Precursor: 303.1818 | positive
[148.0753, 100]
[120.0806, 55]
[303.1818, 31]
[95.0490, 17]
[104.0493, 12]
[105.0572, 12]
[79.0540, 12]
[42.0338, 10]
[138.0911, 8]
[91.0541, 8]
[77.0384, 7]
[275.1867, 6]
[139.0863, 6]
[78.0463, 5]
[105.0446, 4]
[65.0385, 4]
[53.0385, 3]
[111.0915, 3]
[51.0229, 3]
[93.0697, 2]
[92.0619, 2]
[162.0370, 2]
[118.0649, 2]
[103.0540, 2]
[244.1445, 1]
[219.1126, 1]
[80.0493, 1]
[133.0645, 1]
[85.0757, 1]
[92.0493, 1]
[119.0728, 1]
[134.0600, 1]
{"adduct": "[M+H]+", "neutral_mass": "302.1743", "formula": "C16H22N4O2", "fragments": "148.0753 C9H10NO+, 120.0806 C8H10N+, 95.0490 C6H7O+", "diagnostic_ions": "77.0384 = phenyl", "smiles": "CN(C)c1cccc(C(=O)N2CC(N3CCNC(=O)C3)C2)c1", "instrument": "Orbitrap ID-X, MSn scans merged into one pseudo-MS2", "collision_energy": "NCE 20/30/40/60 merged"}
